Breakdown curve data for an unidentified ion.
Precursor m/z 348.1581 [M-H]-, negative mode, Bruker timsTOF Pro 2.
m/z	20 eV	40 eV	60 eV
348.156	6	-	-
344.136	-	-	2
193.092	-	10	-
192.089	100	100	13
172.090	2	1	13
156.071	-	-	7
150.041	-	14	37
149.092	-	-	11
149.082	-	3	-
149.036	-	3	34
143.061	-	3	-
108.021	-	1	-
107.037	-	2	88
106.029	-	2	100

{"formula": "C18H19N7O", "smiles": "CC(C)n1cc(C#N)c(NC(=O)NCc2ncc(-c3ccccc3)[nH]2)n1"}
